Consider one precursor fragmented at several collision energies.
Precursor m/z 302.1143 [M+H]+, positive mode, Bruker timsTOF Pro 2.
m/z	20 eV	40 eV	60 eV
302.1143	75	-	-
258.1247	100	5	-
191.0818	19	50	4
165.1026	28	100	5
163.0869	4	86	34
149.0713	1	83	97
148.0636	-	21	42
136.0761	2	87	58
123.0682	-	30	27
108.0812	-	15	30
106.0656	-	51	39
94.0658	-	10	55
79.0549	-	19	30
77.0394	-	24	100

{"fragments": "258.1247 C14H16N3O2+; 136.0761 C8H10NO+; 123.0682 C7H9NO+; 108.0812 C7H10N+; 106.0656 C7H8N+; 94.0658 C6H8N+", "formula": "C15H15N3O4", "smiles": "C(c1ncc(C)c(OC)c1C)n1nc(-c2ccco2)oc1=O"}
